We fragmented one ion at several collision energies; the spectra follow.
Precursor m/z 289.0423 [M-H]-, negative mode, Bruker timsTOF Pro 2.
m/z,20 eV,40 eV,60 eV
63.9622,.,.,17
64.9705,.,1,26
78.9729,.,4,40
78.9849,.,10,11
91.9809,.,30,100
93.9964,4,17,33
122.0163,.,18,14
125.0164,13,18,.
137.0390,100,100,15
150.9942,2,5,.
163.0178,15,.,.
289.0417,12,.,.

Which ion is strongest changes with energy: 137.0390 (C3H9N2O2S-) at the low end, 91.9809 (CH2NO2S-) at the high end.
1. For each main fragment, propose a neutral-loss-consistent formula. 163.0178 C4H7N2O3S-, 137.0390 C3H9N2O2S-, 125.0164 C7H6Cl-, 93.9964 CH4NO2S-, 91.9809 CH2NO2S-, 78.9849 CH3O2S-, 78.9729 HNO2S-, 64.9705 HO2S-
2. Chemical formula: C11H15ClN2O3S
3. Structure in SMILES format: C(C(=O)NCCNS(C)(=O)=O)c1ccccc1Cl
